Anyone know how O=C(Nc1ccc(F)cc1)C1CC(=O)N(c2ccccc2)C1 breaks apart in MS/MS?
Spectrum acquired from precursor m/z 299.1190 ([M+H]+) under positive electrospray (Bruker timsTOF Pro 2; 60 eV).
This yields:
Major [> 30 %]: 77.0387 106.0657 | Moderate [5–30 %]: 79.0542 | Minor [≤ 5 %]: 104.0495 110.0403 117.0578
Collision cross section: 171.9
